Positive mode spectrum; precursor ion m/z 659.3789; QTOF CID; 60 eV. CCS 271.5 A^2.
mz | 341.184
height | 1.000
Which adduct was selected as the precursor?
[2M+Na]+
Top-ranked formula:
C18H26N2O3
Exercise: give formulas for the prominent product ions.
341.184 C18H26N2NaO3+
